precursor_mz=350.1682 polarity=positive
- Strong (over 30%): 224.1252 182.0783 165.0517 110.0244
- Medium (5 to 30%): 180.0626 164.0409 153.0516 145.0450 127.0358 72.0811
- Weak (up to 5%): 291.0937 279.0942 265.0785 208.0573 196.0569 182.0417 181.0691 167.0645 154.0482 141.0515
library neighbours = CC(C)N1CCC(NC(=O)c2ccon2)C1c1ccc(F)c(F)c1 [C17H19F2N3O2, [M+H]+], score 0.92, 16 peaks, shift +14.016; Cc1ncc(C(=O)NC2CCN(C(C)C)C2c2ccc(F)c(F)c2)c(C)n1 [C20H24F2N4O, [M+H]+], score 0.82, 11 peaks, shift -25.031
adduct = [M+H]+
formula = C18H21F2N3O2
fragments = 224.1252 C13H16F2N+; 182.0783 C10H10F2N+; 165.0517 C10H7F2+
smiles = Cc1cc(C(=O)NC2CCN(C(C)C)C2c2ccc(F)c(F)c2)no1
instrument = Bruker timsTOF Pro 2
collision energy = 40 eV
ccs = 184.0
